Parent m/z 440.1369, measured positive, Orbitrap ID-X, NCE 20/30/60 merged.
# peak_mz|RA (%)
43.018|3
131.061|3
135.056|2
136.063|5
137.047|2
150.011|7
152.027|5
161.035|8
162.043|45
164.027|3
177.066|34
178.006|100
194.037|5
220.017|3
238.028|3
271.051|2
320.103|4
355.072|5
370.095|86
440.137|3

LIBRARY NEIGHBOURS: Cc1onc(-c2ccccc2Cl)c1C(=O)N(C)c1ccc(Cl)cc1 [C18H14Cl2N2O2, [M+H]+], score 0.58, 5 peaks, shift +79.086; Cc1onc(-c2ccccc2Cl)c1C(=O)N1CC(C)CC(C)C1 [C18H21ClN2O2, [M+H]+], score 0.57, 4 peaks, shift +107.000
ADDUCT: [M+H]+
FORMULA: C23H22ClN3O4
PRECURSOR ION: C23H23ClN3O4+
FRAGMENTS: 370.095 C19H17ClN3O3+, 320.103 C18H14N3O3+, 194.037 C10H9ClNO+, 178.006 C9H5ClNO+, 177.066 C9H9N2O2+, 161.035 C8H5N2O2+, 152.027 C8H7ClN+, 150.011 C8H5ClN+
SMILES: Cc1onc(-c2ccccc2Cl)c1C(=O)Nc1ccc2c(c1)OCC(C)(C)C(=O)N2C
